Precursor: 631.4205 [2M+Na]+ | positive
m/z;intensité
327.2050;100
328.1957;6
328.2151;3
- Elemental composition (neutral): C18H28N2O2
- MS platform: Bruker timsTOF Pro 2
- Energy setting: 20/40/60 eV combined
- Collision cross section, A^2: 259.2
